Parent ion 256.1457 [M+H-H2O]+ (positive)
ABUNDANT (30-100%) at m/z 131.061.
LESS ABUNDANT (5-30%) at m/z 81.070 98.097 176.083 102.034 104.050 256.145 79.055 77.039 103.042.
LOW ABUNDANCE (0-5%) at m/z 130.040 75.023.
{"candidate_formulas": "C14H24ClNO2 (-2.1 ppm), C7H21ClFN7O (+3.6 ppm), C15H19N3O2 (+4.6 ppm); 14 CHNOPSFCl formulas within 10 ppm", "formula": "C15H19N3O2", "fragments": "176.083 C9H10N3O+, 131.061 C8H7N2+, 102.034 C7H4N+, 98.097 C6H12N+, 81.070 C6H9+", "diagnostic_ions": "77.039 = phenyl", "groups": "amide, alcohol, aniline nitrogen, nitrile, benzene ring", "smiles": "N#Cc1ccc(NCC(=O)NCC2(O)CCCC2)cc1", "name": "2-[(4-cyanophenyl)amino]-N-[(1-hydroxycyclopentyl)methyl]acetamide", "instrument": "Bruker timsTOF Pro 2", "collision_energy": "stepped 20/40/60 eV", "ccs": "169.4"}
